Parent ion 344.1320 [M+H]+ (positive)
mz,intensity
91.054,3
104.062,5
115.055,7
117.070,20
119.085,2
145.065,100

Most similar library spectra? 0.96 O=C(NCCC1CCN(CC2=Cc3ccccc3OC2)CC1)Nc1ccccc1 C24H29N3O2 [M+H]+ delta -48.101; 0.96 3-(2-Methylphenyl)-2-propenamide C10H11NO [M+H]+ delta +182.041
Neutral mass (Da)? 343.1242
Formulas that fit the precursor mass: C19H21NO3S (+1.5 ppm), C16H22FNO4S (-1.8 ppm), C20H14FN5 (+4.1 ppm), C10H20F2N5O4P (+7.7 ppm); 65 CHNOPSFCl formulas within 10 ppm
Molecular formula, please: C19H21NO3S
Annotate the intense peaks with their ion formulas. 145.065 C10H9O+, 117.070 C9H9+, 115.055 C9H7+, 104.062 C8H8+, 91.054 C7H7+
Which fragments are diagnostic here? 91.054 = benzyl/tropylium
Structure, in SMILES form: CS(=O)(=O)CC(NC(=O)c1ccc2c(c1)CCC2)c1ccccc1
Instrument: Bruker timsTOF Pro 2
Collision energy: 40 eV
CCS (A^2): 183.7
